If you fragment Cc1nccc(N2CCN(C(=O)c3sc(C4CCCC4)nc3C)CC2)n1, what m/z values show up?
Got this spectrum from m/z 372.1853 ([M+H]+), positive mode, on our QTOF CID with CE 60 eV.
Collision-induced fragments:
70.9958:128 95.0610:31 97.0113:47 98.0066:181 109.0768:29 122.0970:56 126.0014:31 136.0864:74 166.0690:999 192.0849:31 194.0638:374 263.1219:115
